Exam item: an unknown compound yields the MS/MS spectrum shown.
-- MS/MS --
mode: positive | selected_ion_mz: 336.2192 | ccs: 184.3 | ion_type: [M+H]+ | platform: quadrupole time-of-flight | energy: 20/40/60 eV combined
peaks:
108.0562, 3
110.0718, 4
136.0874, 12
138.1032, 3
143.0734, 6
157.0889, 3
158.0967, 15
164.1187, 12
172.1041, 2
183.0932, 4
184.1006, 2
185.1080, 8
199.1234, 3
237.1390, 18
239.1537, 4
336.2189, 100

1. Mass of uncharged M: 335.2110
2. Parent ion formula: C20H26N5+
3. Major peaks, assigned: 237.1390 C16H17N2+, 158.0967 C11H12N+, 136.0874 C7H10N3+
4. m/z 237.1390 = C16H17N2+
5. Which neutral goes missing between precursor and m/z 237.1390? C4H9N3
6. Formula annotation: C20H25N5
7. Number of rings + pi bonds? 11
8. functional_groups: aniline nitrogen, benzene ring, pyridine, piperidine
9. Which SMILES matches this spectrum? CCn1cnnc1C1CCN(c2c(C)c(C)nc3ccccc23)CC1
